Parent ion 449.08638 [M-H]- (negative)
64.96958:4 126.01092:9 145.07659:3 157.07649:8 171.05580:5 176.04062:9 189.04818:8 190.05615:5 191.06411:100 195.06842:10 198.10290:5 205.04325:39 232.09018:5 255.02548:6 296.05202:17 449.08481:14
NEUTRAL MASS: 450.0951
CANDIDATE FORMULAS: C23H13F3N4O3 (-0.7 ppm), C20H23ClN4O2S2 (-3.2 ppm), C16H19FN2O12 (+3.2 ppm); 180 CHNOPSFCl formulas within 5 ppm
FORMULA: C20H23ClN4O2S2
FRAGMENTS: 191.06411 C10H11N2S-; 176.04062 C9H8N2S-; 145.07659 C9H9N2-; 126.01092 C6H5ClN-; 64.96958 HO2S-
GROUPS: aniline nitrogen; sulfonamide; benzene ring; piperazine; thiophene; pyrazole; aryl chloride
SMILES: Cc1cc(-c2c(C)sc(C)c2S(=O)(=O)N2CCN(c3cccc(Cl)c3)CC2)n[nH]1
NAME: 1-(3-CHLOROPHENYL)-4-{[2,5-DIMETHYL-4-(3-METHYL-1H-PYRAZOL-5-YL)THIOPHEN-3-YL]SULFONYL}PIPERAZINE
INSTRUMENT: Orbitrap ID-X, MSn scans merged into one pseudo-MS2
COLLISION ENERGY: NCE 20/30/40/45/60 merged
